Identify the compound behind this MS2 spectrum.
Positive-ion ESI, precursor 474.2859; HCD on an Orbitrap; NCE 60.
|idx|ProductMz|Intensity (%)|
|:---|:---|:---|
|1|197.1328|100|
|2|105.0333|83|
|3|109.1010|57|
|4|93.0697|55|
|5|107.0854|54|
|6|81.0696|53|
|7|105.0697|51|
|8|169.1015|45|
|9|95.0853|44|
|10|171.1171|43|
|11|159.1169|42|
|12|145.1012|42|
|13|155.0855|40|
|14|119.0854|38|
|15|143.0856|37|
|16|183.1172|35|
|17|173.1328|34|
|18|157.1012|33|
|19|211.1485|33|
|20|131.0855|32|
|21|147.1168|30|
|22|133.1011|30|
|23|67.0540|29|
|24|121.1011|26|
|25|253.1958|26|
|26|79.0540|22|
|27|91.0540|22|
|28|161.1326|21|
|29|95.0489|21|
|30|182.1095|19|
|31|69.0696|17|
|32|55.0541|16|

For [M+NH4]+ the neutral molecule weighs 474.2859 - 18.0338 = 456.2521.
Candidates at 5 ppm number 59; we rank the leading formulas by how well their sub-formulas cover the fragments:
C28H40OS2 0.0 ppm, 100%
C28H32N4O2 -1.0 ppm, 100%
C27H36O6 +1.9 ppm, 100%
Parsimony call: C27H36O6 (+1.9 ppm, RDBE 10) beats C28H40OS2, which covers the fragments equally but needs more heteroatom kinds.
What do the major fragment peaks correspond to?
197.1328 C15H17+, loss of C12H23NO6
169.1015 C13H13+, loss of C14H27NO6
109.1010 C8H13+, loss of C19H27NO6
107.0854 C8H11+, loss of C19H29NO6
105.0697 C8H9+, loss of C19H31NO6
105.0333 C7H5O+, loss of C20H35NO5; benzoyl
95.0853 C7H11+, loss of C20H29NO6
93.0697 C7H9+, loss of C20H31NO6
81.0696 C6H9+, loss of C21H31NO6
Explained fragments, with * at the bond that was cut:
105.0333 *C(=O)c1ccccc1
81.0696 *CC=C(C)CC*
Natural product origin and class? Terpenoids; Diterpenoids; Labdane diterpenoids
Formula C27H36O6 - structure C=C1C(O)C(OC(=O)c2ccccc2)C2C(C)(C(=O)O)CCCC2(C)C1CCC(C)=CCO.
